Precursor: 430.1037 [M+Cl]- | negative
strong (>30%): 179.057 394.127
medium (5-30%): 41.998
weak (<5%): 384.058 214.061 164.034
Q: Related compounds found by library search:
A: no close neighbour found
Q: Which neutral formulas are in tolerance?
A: C17H25Cl2F2N3O (+0.1 ppm), C18H17N7O4 (+0.2 ppm), C20H24Cl2FN3 (+3.0 ppm), C21H21F4NS (+3.1 ppm), C15H23F2N3O5S (+4.2 ppm); 66 CHNOPSFCl formulas within 5 ppm
Q: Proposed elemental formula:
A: C18H17N7O4
Q: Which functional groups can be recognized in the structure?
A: amide; imide; urea; benzene ring; imidazole
Q: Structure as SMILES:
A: Cn1ccnc1C1(CNC(=O)c2ccc(-n3cc[nH]c3=O)cc2)NC(=O)NC1=O
Q: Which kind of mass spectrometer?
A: Orbitrap ID-X, MSn scans merged into one pseudo-MS2
Q: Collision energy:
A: merged NCE 15/20/40/60
